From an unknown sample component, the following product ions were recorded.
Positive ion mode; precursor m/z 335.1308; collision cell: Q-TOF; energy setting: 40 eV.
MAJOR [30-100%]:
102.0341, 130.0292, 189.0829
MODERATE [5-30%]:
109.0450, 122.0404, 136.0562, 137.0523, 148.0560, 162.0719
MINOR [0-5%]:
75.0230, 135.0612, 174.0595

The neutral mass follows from [M+H]+ as 335.1308 - 1.0073 = 334.1235 Da.
Filtering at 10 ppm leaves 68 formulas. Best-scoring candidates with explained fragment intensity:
C19H15FN4O +1.6 ppm, 98%
C16H16F2N4O2 -1.8 ppm, 100%
C9H13F3N10O +2.8 ppm, 100%
Candidates C19H15FN4O and C16H16F2N4O2 explain the spectrum equally; C19H15FN4O is correct (+1.6 ppm, RDBE 14).
Product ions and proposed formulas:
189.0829 C11H10FN2+, loss of C8H6N2O
130.0292 C8H4NO+, loss of C11H12FN3
109.0450 C7H6F+, loss of C12H10N4O; fluorobenzyl
102.0341 C7H4N+, loss of C12H12FN3O
Putative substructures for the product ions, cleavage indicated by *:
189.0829 *CCc1ccn(-c2ccc(F)cc2)n1
130.0292 *C(=O)c1ccc(C#N)cc1
102.0341 *c1ccc(C#N)cc1
Structure: c1cc(CCNC(=O)c2ccc(C#N)cc2)nn1-c1ccc(F)cc1 (C19H15FN4O).
